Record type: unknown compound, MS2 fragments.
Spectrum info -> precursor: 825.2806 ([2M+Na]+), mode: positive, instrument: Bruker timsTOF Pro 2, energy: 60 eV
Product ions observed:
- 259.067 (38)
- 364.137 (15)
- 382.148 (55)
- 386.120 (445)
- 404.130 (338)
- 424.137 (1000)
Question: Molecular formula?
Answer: C20H18F3N5O
Question: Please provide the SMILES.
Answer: O=C(Nc1cc(C(F)(F)F)ccc1N1CCCC1)c1ncn(-c2ccccc2)n1
Question: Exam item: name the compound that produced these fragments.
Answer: 1-phenyl-N-[2-(pyrrolidin-1-yl)-5-(trifluoromethyl)phenyl]-1H-1,2,4-triazole-3-carboxamide
